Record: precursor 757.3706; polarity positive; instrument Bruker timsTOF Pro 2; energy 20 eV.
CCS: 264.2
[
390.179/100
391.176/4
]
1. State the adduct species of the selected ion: [2M+Na]+
2. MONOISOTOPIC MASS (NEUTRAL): 367.1896
3. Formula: C21H25N3O3
